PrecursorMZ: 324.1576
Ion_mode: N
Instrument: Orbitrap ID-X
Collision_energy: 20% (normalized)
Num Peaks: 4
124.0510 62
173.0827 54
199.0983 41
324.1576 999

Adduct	[M-H]-
Formula	C16H19N7O
Fragments	199.0983 C11H11N4-, 173.0827 C9H9N4-, 124.0510 C5H6N3O-
Smiles	COc1cc(N2CCN(c3ncnc4cc(C)[nH]c34)CC2)ncn1
Name	4-methoxy-6-(4-{6-methyl-5H-pyrrolo[3,2-d]pyrimidin-4-yl}piperazin-1-yl)pyrimidine
